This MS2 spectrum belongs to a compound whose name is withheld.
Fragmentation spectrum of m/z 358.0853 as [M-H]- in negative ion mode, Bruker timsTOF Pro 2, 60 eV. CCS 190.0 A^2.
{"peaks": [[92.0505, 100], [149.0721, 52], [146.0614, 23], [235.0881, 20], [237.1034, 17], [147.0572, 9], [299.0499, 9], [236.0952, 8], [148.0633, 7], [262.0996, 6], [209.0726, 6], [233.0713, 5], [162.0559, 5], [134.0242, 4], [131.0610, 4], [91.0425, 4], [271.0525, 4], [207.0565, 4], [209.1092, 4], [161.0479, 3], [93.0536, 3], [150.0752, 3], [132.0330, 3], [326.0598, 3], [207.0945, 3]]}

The [M-H]- assignment implies a neutral mass of 358.0853 + 1.0073 = 359.0926 Da.
Formula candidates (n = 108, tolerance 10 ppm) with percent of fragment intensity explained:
C10H14FN9O3S +0.4 ppm, 100%
C11H18N7O3PS -1.0 ppm, 100%
C12H18ClN7O2S -1.5 ppm, 100%
C13H19ClN5O3P +3.3 ppm, 99%
C17H17N3O4S -3.9 ppm, 98%
Product-ion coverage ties C17H17N3O4S with C10H14FN9O3S; formula assigned as C17H17N3O4S (-3.9 ppm, RDBE 11).
Fragment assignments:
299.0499 C15H11N2O3S-, loss of C2H5NO
149.0721 C8H9N2O-, loss of C9H7NO3S
147.0572 C8H7N2O-, loss of C9H9NO3S
146.0614 C9H8NO-, loss of C8H8N2O3S
92.0505 C6H6N-, loss of C11H10N2O4S
Observed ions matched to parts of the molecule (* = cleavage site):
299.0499 *c1ccc(NS(=O)(=O)c2ccc3c(c2)CCC(=O)N3)cc1
149.0721 *Nc1ccc(C(=O)NC)cc1
147.0572 *Nc1ccc(C(=O)NC)cc1
146.0614 *c1ccc2c(c1)CCC(=O)N2
Final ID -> CNC(=O)c1ccc(NS(=O)(=O)c2ccc3c(c2)CCC(=O)N3)cc1 | C17H17N3O4S
